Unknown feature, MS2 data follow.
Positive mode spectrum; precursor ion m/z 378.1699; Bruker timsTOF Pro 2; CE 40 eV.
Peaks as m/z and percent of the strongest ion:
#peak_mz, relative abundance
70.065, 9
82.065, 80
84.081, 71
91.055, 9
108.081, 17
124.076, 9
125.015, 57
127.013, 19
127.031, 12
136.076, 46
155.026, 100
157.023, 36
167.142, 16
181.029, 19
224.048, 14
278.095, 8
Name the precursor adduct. [M+H]+
What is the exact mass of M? 377.1619
Parent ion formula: C18H25ClN5O2+
Which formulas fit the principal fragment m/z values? 155.026 C8H8ClO+, 136.076 C8H10NO+, 125.015 C7H6Cl+, 84.081 C5H10N+, 82.065 C5H8N+
Fragment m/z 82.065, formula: C5H8N+
Neutral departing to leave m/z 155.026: C10H17N5O
Key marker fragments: 125.015 = chlorobenzyl; 91.055 = benzyl/tropylium; 84.081 = tetrahydropyridinium (piperidine type)
Which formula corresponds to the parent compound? C18H24ClN5O2
Degrees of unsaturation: 9
Anyone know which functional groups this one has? amide, methoxy, secondary amine, benzene ring, piperidine, aryl chloride
Write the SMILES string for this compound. COc1ccc(Cl)cc1CN(C)C(=O)c1nnn(C2CCNCC2)c1C
